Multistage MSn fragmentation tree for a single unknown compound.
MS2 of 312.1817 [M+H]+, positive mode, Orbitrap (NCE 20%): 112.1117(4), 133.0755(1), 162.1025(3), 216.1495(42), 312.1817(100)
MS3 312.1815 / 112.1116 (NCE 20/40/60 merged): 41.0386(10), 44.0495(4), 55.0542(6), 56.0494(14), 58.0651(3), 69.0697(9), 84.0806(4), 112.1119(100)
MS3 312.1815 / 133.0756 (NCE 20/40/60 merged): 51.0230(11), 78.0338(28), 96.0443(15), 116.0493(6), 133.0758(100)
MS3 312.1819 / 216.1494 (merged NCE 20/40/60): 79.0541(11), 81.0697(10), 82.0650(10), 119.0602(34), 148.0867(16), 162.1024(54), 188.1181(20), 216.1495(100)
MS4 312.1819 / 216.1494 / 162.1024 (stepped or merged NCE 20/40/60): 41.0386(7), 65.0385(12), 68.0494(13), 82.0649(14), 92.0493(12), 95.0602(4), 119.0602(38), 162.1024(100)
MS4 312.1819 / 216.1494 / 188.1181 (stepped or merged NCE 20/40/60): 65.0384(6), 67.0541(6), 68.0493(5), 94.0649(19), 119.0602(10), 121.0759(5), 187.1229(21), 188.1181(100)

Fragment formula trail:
C17H22N5O+, minus C9H13N3O gives C8H9N2+
C17H22N5O+, minus C4H4N2O gives C13H18N3+, minus C4H6 gives C9H12N3+
C17H22N5O+, minus C4H4N2O gives C13H18N3+, minus C2H4 gives C11H14N3+
Elemental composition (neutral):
C17H21N5O
Compound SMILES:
c1cnc(OCC2CCCN(c3ccnc(C4CC4)n3)C2)nc1
